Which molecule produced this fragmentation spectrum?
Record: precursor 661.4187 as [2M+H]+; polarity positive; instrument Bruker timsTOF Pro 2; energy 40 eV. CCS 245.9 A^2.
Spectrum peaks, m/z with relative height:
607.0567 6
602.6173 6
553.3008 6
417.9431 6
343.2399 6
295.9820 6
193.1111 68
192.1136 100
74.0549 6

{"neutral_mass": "330.2056", "precursor_ion": "C36H53N8O4+", "fragments": "192.1136 C10H14N3O+", "formula": "C18H26N4O2", "rdbe": "8", "groups": "lactam; urea; pyridine", "smiles": "CC1CCCC(NC(=O)NC2CCCN(c3cccnc3)C2=O)C1"}
